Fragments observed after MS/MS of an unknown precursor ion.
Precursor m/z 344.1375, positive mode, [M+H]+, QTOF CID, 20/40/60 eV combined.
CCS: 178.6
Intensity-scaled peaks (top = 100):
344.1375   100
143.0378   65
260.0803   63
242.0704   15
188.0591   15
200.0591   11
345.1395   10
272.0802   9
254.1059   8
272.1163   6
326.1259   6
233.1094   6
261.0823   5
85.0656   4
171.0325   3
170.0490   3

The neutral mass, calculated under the [M+H]+ assumption, is 344.1375 - 1.0073 = 343.1302 Da.
Formula: C15H22ClN3O4, +1.0 ppm, RDBE 6 (one of 57 candidates at 10 ppm).
Assign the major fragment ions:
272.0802 C11H15ClN3O3+, loss of C4H8O
260.0803 C10H15ClN3O3+, loss of C5H8O
254.1059 C12H17ClN3O+, loss of C3H6O3
242.0704 C10H13ClN3O2+, loss of C5H10O2
200.0591 C8H11ClN3O+, loss of C7H12O3
188.0591 C7H11ClN3O+, loss of C8H12O3
143.0378 C6H8ClN2+, loss of C9H15NO4
Record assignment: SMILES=Cc1nn(CC(=O)N(CCC(=O)O)C2CCOCC2)c(C)c1Cl; formula=C15H22ClN3O4
